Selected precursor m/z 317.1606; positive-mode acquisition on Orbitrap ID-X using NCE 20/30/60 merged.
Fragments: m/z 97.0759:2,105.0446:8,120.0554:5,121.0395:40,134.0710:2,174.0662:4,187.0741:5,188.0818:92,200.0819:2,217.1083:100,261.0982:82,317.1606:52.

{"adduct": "[M+H]+", "precursor_ion": "C16H21N4O3+", "formula": "C16H20N4O3", "smiles": "CC(C)(C)OC(=O)N1CC(Cc2nc(-c3ccncc3)no2)C1"}
